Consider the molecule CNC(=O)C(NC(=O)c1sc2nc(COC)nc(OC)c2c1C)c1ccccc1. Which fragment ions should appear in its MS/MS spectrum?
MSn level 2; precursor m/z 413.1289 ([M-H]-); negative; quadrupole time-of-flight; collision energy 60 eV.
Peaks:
strong (>30%): 162.9968
medium (5-30%): 122.0072 177.0122 [C8H5N2OS-] 208.0315 [C9H8N2O2S-] 161.0175 [C8H5N2S-] 223.0487
Ion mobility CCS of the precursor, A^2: 214.4
